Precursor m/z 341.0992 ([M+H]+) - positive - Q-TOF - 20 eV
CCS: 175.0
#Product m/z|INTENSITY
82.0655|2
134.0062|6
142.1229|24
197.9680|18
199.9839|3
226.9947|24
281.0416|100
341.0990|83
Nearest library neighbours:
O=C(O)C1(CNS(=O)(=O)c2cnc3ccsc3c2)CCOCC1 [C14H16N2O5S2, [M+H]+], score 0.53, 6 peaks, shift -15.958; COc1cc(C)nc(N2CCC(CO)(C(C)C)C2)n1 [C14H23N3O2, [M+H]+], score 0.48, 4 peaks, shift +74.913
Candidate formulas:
C15H20N2O3S2 (+1.1 ppm), C20H17FO2S (-4.1 ppm), C8H20F3N4O3PS (-7.8 ppm); 93 CHNOPSFCl formulas within 10 ppm
Give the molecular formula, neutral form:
C15H20N2O3S2
For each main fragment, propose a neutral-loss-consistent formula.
281.0416 C12H13N2O2S2+, 226.9947 C8H7N2O2S2+, 199.9839 C7H6NO2S2+, 197.9680 C7H4NO2S2+, 142.1229 C8H16NO+, 134.0062 C7H4NS+
Elucidated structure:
c1cc2ncc(S(=O)(=O)N3CCCC(OCCC)C3)cc2s1
